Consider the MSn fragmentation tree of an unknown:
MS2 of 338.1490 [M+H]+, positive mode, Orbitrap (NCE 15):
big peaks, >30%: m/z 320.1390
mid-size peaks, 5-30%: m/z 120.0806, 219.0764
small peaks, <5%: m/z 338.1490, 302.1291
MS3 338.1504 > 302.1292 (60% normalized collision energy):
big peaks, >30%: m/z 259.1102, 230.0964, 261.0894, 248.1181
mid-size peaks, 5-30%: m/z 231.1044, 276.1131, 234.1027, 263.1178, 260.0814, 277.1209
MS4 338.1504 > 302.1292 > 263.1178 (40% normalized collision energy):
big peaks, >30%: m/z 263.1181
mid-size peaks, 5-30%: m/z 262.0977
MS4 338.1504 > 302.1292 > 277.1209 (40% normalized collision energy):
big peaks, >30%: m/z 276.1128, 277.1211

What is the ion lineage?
C19H20N3O3+ -(H4O2)-> C19H16N3O+ -(C2HN)-> C17H15N2O+
C19H20N3O3+ -(H4O2)-> C19H16N3O+ -(C2H)-> C17H15N3O+
formula	C19H19N3O3
smiles	COc1cccc(-c2cc(C(=O)Nc3cc(CO)ccc3C)[nH]n2)c1
